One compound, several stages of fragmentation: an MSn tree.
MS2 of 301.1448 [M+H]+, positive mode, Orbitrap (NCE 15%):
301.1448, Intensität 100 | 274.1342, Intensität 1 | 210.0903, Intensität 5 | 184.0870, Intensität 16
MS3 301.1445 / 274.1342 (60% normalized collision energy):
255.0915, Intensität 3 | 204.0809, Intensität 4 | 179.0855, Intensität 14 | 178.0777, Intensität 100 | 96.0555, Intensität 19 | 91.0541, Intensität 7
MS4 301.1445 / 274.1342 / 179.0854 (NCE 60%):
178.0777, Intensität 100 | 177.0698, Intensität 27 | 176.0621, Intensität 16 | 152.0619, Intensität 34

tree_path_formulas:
C19H17N4+, minus CHN gives C18H16N3+
Q: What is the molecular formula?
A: C19H16N4
Q: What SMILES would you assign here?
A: c1(-c2nc3ncccn3c2NCc2ccccc2)ccccc1
Q: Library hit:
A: N-benzyl-2-phenylimidazo[1,2-a]pyrimidin-3-amine
